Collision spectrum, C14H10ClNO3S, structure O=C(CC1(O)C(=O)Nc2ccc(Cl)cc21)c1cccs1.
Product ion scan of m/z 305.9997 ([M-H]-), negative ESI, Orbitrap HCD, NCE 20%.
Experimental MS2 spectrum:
# m/e,Relative,assignment
82.996,77,C4H3S-
151.991,31,C7H3ClNO-
178.007,139,C9H5ClNO-
179.986,999,C8H3ClNO2-
